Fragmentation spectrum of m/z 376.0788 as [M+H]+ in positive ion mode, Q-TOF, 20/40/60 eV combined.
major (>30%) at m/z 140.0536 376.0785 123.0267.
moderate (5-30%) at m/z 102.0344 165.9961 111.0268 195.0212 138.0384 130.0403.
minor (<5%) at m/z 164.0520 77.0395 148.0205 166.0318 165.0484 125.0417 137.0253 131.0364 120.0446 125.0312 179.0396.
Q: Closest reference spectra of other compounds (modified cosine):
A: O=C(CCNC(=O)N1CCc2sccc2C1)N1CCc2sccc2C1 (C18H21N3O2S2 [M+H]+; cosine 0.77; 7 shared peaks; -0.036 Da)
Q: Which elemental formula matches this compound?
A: C17H17N3O3S2
Q: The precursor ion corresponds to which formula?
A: C17H18N3O3S2+
Q: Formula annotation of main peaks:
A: 195.0212 C8H7N2O2S+; 165.9961 C7H4NO2S+; 164.0520 C9H10NS+; 140.0536 C7H10NS+; 138.0384 C7H8NS+; 123.0267 C7H7S+; 111.0268 C6H7S+; 102.0344 C7H4N+
Q: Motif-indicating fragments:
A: 77.0395 = phenyl
Q: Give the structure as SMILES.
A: N#Cc1ccc(S(=O)(=O)NCCC(=O)N2CCc3sccc3C2)cc1
